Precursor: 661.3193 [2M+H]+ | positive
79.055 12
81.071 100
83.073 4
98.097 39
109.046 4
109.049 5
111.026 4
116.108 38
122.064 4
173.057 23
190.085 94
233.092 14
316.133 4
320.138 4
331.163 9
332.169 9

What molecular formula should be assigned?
C16H21F3N2O2
Structure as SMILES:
c1cccc(CC(NC(=O)NC2CC(O)C2(C)C)C(F)(F)F)c1
Give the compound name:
3-(3-hydroxy-2,2-dimethylcyclobutyl)-1-(1,1,1-trifluoro-3-phenylpropan-2-yl)urea
Instrument:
Bruker timsTOF Pro 2
Which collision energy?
60 eV
CCS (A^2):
244.2
